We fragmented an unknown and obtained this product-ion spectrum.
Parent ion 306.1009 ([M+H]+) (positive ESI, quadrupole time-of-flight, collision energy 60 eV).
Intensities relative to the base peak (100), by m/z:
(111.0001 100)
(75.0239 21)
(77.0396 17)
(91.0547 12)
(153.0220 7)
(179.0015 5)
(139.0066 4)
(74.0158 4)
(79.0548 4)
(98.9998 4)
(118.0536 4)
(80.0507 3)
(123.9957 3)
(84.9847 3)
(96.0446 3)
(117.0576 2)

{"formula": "C15H16ClN3O2", "smiles": "Clc1cccc(-c2noc(NC3CCOC3C3CC3)n2)c1"}
